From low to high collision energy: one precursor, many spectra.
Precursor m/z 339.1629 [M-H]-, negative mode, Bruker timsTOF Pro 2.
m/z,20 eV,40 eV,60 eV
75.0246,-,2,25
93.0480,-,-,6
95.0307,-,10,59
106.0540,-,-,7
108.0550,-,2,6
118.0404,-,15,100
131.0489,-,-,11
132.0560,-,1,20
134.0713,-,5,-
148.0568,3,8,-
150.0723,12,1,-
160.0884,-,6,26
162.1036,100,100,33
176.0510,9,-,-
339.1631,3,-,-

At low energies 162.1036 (C9H12N3-) dominates the spectrum; 118.0404 (C6H4N3-) does so at high energies.
formula	C19H21FN4O
name	3-[(1R,2S)-2-(3-fluorophenyl)cyclopropyl]-1-[2-(pyrrolidin-1-yl)pyridin-3-yl]urea
smiles	O=C(Nc1cccnc1N1CCCC1)NC1CC1c1cccc(F)c1
